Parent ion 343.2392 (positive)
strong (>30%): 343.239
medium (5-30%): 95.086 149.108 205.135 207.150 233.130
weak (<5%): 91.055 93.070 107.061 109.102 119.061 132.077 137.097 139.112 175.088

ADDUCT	[M+H]+
FORMULA	C21H30N2O2
GROUPS	amide, aniline nitrogen, benzene ring, morpholine
SMILES	CC1CN(c2ccccc2NC(=O)CC(C2CC2)C2CC2)CC(C)O1
INSTRUMENT	Bruker timsTOF Pro 2
COLLISION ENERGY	20/40/60 eV combined
